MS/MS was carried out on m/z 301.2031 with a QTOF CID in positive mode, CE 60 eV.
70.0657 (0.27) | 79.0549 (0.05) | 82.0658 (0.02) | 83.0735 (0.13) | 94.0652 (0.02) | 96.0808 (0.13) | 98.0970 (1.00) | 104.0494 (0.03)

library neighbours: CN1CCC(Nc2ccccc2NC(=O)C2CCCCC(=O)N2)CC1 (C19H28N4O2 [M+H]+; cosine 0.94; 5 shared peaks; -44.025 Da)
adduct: [M+H]+
candidate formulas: C9H26ClFN8 (+1.7 ppm), C17H24N4O (+2.7 ppm), C17H32S2 (+4.3 ppm), C11H26F2N4O3 (-4.9 ppm), C14H28N4OS (-8.5 ppm); 11 CHNOPSFCl formulas within 10 ppm
formula: C17H24N4O
fragments: 98.0970 C6H12N+, 96.0808 C6H10N+, 70.0657 C4H8N+
smiles: CN1CCC(Oc2ccc(CNCc3ncc[nH]3)cc2)CC1
